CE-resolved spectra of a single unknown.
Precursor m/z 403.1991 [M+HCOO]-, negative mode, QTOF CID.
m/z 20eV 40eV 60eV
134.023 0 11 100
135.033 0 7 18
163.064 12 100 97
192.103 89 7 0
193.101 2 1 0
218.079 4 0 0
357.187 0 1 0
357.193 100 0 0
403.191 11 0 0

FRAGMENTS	357.193 C19H25N4O3-; 192.103 C11H14NO2-; 163.064 C7H7N4O-
FORMULA	C19H26N4O3
SMILES	CCOc1ccc2c(c1)C(NC(=O)NCc1c(C)nn(C)c1C)CCO2
